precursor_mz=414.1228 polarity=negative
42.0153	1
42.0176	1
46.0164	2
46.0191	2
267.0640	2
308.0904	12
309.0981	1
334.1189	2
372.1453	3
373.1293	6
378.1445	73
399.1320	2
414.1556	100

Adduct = [M+Cl]-
Formula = C21H21N3O4
Instrument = Orbitrap ID-X
Collision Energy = NCE 20
